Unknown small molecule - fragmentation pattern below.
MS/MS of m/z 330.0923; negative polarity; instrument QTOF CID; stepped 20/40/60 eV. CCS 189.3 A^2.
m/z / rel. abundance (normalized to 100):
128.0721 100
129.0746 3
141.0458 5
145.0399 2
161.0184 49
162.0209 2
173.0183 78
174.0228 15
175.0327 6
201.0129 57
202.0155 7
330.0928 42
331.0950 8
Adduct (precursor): [M-H]-. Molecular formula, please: C16H17N3O3S. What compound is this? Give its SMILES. c12ccccc1ncnc2SCC(=O)N1CCC(C(=O)O)CC1.
